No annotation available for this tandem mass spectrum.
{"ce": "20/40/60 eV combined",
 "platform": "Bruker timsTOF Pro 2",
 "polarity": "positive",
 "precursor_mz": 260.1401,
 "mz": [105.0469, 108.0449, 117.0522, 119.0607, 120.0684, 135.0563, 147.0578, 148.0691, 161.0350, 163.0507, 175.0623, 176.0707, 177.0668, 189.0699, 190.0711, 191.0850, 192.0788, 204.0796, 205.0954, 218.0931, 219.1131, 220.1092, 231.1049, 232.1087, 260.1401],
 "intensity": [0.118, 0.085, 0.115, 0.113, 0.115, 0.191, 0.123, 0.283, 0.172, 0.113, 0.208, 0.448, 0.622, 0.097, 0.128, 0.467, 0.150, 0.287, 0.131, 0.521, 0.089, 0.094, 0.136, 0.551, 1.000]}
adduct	[M+H]+
formula	C14H17N3O2
smiles	CCN(C(=O)c1cc(C)nc2onc(C)c12)C1CC1
